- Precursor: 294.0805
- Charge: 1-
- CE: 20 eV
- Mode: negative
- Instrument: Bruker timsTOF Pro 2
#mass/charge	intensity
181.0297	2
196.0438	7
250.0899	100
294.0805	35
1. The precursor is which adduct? [M-H]-
2. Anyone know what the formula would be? C14H17NO4S
3. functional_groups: carboxylic acid, sulfonamide, benzene ring, pyrrolidine
4. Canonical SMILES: O=C(O)C1CCN(S(=O)(=O)c2ccc3c(c2)CCC3)C1
